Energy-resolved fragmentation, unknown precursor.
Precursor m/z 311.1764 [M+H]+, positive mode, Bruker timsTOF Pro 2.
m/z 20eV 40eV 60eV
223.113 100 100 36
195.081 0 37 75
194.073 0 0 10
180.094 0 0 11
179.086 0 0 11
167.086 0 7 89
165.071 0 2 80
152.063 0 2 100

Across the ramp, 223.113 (C16H15O+) is the base peak at the low end and 152.063 (C12H8+) at the high end.
Elemental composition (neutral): C19H22N2O2
Structure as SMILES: CNCC(=O)NCc1ccc(-c2ccc3c(c2)CCCO3)cc1
